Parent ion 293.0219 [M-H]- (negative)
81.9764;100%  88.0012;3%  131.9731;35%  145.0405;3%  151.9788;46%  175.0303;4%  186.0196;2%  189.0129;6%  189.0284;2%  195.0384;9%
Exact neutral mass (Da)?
294.0286
Possible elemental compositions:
C13H11FN2OS2 (-1.7 ppm), C10H9F3N2O3S (+2.0 ppm), C7H14Cl2F2N4S (+2.5 ppm), C7H17Cl2N2O4P (-3.8 ppm), C6H16FN2O4PS2 (+6.3 ppm); 72 CHNOPSFCl formulas within 10 ppm
What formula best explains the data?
C10H9F3N2O3S
Formula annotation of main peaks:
189.0129 C9H5N2OS-; 151.9788 C4HF3NS-
Anyone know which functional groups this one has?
carboxylic acid, amide, thiazole, trifluoromethyl
Propose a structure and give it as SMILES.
O=C(O)C1(C(=O)NCc2nc(C(F)(F)F)cs2)CC1
Which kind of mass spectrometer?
Bruker timsTOF Pro 2
CE:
40 eV
Collision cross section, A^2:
161.5
